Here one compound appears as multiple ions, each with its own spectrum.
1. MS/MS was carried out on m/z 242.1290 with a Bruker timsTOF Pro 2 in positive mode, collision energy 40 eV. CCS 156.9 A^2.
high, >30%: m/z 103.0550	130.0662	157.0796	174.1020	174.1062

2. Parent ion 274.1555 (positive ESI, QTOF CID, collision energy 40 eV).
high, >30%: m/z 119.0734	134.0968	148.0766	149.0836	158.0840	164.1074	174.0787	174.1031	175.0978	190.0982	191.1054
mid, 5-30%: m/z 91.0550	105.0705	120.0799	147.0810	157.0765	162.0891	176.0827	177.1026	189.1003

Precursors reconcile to 273.1479 from 242.1290 as [M+H-CH3OH]+, 273.1482 from 274.1555 as [M+H]+.
Q: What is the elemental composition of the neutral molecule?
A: C15H19N3O2
Q: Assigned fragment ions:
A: from the [M+H-CH3OH]+ precursor, 174.1020 C10H12N3+, 130.0662 C9H8N+, 103.0550 C8H7+
Q: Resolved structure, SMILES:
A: Cc1ccc(NCc2noc(C3CC3)n2)c(C)c1OC
